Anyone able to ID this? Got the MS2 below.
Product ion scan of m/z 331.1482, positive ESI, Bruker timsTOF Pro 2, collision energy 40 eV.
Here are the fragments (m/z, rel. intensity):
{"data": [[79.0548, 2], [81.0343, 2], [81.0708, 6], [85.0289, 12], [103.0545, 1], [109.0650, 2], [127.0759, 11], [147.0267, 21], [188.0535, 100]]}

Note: [M+H]+ assumed; M = 331.1482 - 1.0073 = 330.1409 Da.
Considering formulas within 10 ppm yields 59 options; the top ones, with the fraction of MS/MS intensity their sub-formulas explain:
C9H24FN6O2PS +1.9 ppm, 82%
C12H21F3N2O5 +2.0 ppm, 92%
C18H22N2O2S +2.2 ppm, 96%
C10H18N8O5 +2.7 ppm, 96%
C8H20F2N8O2S +3.4 ppm, 95%
Tie-break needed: C18H22N2O2S = C10H18N8O5 on fragment coverage. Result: C18H22N2O2S (+2.2 ppm, RDBE 9).
My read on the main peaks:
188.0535 C11H10NS+, loss of C7H13NO2
127.0759 C7H11O2+, loss of C11H12N2S
85.0289 C4H5O2+, loss of C14H18N2S
81.0708 C6H9+, loss of C12H14N2O2S
Pieces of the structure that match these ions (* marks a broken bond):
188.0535 *Cc1cccc(-c2csc(C)n2)c1
127.0759 *C(=O)CCC1CCCO1
Assigned: N-{[3-(2-methyl-1,3-thiazol-4-yl)phenyl]methyl}-3-(oxolan-2-yl)propanamide / C18H22N2O2S / Cc1nc(-c2cccc(CNC(=O)CCC3CCCO3)c2)cs1
